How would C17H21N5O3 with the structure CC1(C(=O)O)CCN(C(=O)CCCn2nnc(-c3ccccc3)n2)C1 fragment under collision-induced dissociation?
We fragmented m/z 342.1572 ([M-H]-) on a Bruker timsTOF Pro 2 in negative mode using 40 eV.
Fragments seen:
89.0393,6;117.0464,44;128.0720,100;141.0367,7;145.0518,29;165.1032,3;246.1228,6
CCS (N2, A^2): 199.2
